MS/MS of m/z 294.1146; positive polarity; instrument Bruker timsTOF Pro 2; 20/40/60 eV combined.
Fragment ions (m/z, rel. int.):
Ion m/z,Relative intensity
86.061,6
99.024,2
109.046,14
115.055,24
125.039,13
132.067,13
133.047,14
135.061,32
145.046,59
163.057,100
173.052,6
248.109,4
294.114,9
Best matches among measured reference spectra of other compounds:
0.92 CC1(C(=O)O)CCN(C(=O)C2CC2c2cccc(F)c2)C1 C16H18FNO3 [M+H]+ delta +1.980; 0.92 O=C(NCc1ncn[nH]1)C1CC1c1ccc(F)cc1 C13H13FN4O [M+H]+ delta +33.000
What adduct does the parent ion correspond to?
[M+H]+
Formula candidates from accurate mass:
C15H16FNO4 (+3.4 ppm), C10H17ClFN5O2 (+6.3 ppm), C16H17F2NS (+8.0 ppm); 28 CHNOPSFCl formulas within 10 ppm
Best-fit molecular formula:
C15H16FNO4
Can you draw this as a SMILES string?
O=C(O)C1CN(C(=O)C2CC2c2ccc(F)cc2)CCO1
